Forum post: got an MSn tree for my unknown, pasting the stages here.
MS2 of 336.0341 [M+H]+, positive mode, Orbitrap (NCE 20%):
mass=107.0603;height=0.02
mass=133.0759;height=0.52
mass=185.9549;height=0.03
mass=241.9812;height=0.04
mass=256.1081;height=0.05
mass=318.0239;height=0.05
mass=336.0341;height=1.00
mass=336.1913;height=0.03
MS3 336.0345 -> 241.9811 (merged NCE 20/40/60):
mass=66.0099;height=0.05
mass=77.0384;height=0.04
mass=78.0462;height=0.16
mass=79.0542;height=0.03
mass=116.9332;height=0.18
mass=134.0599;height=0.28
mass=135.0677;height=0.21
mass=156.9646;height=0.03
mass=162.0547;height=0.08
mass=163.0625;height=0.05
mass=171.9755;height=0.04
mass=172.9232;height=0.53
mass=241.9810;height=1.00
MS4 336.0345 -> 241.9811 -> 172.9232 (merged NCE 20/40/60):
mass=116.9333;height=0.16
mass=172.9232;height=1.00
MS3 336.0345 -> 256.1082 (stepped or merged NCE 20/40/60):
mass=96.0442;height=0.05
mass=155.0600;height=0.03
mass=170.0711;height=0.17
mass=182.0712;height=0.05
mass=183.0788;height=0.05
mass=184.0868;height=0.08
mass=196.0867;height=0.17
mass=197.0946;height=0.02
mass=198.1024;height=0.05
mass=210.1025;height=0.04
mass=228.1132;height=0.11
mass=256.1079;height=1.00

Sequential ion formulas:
C14H15BrN3O2+ -(C5H6N2)-> C9H9BrNO2+ -(C4H7N)-> C5H2BrO2+
C14H15BrN3O2+ -(BrH)-> C14H14N3O2+
{"formula": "C14H14BrN3O2", "smiles": "c1ccnc(N2CC(N(C)C(=O)c3ccc(Br)o3)C2)c1"}
